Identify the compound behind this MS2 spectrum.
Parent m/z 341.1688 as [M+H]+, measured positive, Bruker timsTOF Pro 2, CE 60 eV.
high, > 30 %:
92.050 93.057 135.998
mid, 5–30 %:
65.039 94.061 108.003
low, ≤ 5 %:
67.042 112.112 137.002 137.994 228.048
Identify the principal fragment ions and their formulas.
135.998 C7H4OS+, 93.057 C6H7N+, 92.050 C6H6N+
Give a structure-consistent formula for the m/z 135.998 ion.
C7H4OS+
The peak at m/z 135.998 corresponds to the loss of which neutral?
C13H21N2
So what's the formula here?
C20H24N2OS
What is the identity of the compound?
4-methyl-1-(4-{[(pyridin-3-yl)methyl]sulfanyl}benzoyl)azepane
Enter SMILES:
c1(C(=O)N2CCCC(C)CC2)ccc(SCc2cccnc2)cc1
